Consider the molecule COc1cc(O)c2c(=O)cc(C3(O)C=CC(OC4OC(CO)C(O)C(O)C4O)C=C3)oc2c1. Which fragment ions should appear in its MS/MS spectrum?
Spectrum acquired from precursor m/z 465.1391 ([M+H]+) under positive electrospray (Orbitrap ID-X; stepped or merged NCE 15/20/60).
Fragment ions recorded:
    m/z (Th)       Height          Ion
     57.0335            5       C3H5O+
     69.0334            2       C4H5O+
     71.0490           16       C4H7O+
     85.0282           19      C4H5O2+
    121.0285            3      C7H5O2+
    129.0544           12      C6H9O3+
    141.0549            3      C7H9O3+
    147.0651            3     C6H11O4+
    153.0184            8      C7H5O4+
    165.0184            3
    167.0342           27      C8H7O4+
    209.0449           32     C10H9O5+
    217.0499            3     C12H9O4+
    242.0577            3    C14H10O4+
    245.0447            4     C13H9O5+
    257.0809           20    C15H13O4+
    273.0397            5     C14H9O6+
    285.0762           29    C16H13O5+
    303.0867          100    C16H15O6+
    319.0452           88
